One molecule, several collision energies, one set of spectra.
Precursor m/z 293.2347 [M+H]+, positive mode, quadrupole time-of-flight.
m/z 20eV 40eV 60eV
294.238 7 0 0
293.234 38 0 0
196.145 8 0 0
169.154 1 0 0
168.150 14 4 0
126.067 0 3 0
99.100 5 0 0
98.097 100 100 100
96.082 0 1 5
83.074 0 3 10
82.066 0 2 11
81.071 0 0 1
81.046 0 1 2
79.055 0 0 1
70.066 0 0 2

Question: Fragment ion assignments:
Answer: 168.150 C9H18N3+; 98.097 C6H12N+; 83.074 C5H9N+; 82.066 C5H8N+
Question: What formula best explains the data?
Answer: C16H28N4O
Question: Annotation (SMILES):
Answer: CCC1(C(=O)Nc2cnn(CCC(C)C)c2C)CCCN1
